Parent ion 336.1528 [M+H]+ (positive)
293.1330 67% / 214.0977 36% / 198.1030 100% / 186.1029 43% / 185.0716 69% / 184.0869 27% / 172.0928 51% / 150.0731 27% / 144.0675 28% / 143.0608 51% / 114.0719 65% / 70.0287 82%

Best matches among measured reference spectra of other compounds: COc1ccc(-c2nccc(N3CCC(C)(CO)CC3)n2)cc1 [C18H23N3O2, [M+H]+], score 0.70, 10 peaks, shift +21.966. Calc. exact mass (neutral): 335.1445. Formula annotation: C17H19F2N3O2. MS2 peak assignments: 198.1030 C12H12N3+, 143.0608 C9H7N2+, 114.0719 C6H9FN+. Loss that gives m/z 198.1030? C5H8F2O2. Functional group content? alcohol; methoxy; benzene ring; piperidine; pyrimidine. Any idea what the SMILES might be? COc1ccc(-c2nccc(N3CCC(O)(C(F)F)CC3)n2)cc1. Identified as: 4-(difluoromethyl)-1-[2-(4-methoxyphenyl)pyrimidin-4-yl]piperidin-4-ol. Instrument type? Bruker timsTOF Pro 2. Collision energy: 60 eV. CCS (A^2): 179.5.
